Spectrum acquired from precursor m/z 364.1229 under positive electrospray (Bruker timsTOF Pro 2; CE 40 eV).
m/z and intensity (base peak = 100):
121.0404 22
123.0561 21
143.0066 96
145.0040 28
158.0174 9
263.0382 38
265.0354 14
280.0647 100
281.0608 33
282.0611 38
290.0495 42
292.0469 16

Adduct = [M+H]+
Formula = C18H19ClFN3O2
Smiles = n1cc(C(=O)NCc2ccc(Cl)cc2F)ccc1NC(=O)C(C)(C)C
